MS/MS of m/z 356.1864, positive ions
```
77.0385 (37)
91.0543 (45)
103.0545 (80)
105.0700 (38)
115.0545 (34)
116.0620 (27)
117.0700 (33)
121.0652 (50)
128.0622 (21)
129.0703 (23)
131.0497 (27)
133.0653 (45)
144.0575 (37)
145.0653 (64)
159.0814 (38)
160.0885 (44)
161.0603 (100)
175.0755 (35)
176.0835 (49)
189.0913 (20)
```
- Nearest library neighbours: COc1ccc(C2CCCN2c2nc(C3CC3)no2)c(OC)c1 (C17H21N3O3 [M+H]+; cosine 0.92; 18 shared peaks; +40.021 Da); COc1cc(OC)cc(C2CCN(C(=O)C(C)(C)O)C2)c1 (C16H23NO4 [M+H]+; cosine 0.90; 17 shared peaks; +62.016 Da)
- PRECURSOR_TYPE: [M+H]+
- Formula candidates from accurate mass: C16H28F3NO2S (-0.5 ppm), C12H27FN5O4P (+1.8 ppm), C21H25NO4 (+2.2 ppm), C15H26N5O3P (+5.1 ppm), C14H22FN7O3 (+6.5 ppm); 43 CHNOPSFCl formulas within 10 ppm
- Which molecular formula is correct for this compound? C21H25NO4
- Functional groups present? amide; alcohol; methoxy; benzene ring
- Connectivity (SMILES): COc1cc(CC2CN(C(=O)C(O)Cc3ccccc3)C2)cc(OC)c1
- Which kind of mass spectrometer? Bruker timsTOF Pro 2
- Energy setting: 60 eV
- CCS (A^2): 180.0
